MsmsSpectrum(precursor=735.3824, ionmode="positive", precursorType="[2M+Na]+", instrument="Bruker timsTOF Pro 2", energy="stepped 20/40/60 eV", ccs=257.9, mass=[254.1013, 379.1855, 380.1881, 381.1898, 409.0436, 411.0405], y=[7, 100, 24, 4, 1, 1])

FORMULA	C18H24N6O2
FRAGMENTS	379.1855 C18H24N6NaO2+, 254.1013 C11H13N5NaO+
GROUPS	amide; urea; piperazine; pyrazole; pyrimidine
SMILES	O=C(NC1CCCCC1)N1CCN(C(=O)c2cnn3cccnc23)CC1
